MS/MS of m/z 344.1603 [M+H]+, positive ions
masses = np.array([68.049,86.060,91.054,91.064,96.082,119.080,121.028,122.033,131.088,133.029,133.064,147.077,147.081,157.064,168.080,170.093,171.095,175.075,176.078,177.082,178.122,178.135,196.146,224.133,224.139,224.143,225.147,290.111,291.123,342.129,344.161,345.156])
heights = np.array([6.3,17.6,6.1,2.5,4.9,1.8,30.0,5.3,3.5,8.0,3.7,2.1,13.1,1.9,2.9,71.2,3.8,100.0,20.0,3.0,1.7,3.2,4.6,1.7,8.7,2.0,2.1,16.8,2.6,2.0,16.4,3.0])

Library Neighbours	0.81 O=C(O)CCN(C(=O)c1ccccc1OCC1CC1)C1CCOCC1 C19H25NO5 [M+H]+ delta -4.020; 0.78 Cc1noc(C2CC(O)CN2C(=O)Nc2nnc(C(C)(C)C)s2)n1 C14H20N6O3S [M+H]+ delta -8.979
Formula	C18H21N3O4
Groups	amide; alcohol; benzene ring; pyrrolidine
Smiles	Cc1noc(C2CC(O)CN2C(=O)c2ccccc2OC2CCC2)n1
Name	(3R,5R)-1-(2-cyclobutoxybenzoyl)-5-(3-methyl-1,2,4-oxadiazol-5-yl)pyrrolidin-3-ol
Instrument	Bruker timsTOF Pro 2
Collision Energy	20 eV
Ccs	175.7
